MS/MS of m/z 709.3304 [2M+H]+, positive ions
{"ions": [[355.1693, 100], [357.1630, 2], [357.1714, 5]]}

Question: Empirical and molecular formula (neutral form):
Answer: C17H26N2O4S
Question: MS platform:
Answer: Bruker timsTOF Pro 2
Question: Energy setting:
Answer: 20 eV
Question: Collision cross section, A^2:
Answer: 264.3
